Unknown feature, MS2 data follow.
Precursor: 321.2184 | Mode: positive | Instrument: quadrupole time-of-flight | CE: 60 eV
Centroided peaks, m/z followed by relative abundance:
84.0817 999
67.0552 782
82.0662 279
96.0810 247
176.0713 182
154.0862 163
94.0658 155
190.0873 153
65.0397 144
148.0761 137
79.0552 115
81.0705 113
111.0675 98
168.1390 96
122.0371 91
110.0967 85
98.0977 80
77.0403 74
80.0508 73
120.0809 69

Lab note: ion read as [M+H]+, so M = 321.2184 - 1.0073 = 320.2111 Da.
16 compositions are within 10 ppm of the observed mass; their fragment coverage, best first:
C18H28N2O3 +3.5 ppm, 100%
C11H28N8OS +1.4 ppm, 93%
C11H25FN8O2 +8.3 ppm, 87%
C16H25FN6 -4.2 ppm, 86%
Scoring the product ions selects C18H28N2O3 (mass error +3.5 ppm, RDBE 6).
With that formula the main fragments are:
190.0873 C11H12NO2+, loss of C7H17NO
176.0713 C10H10NO2+, loss of C8H19NO
154.0862 C8H12NO2+, loss of C10H17NO
96.0810 C6H10N+, loss of C12H19NO3
94.0658 C6H8N+, loss of C12H21NO3
84.0817 C5H10N+, loss of C13H19NO3; tetrahydropyridinium (piperidine type)
82.0662 C5H8N+, loss of C13H21NO3
67.0552 C5H7+, loss of C13H22N2O3
65.0397 C5H5+, loss of C13H24N2O3
Identified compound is 1-({4-[(3,5-dimethoxyphenyl)amino]piperidin-1-yl}methyl)cyclobutan-1-ol; C18H28N2O3; COc1cc(NC2CCN(CC3(O)CCC3)CC2)cc(OC)c1
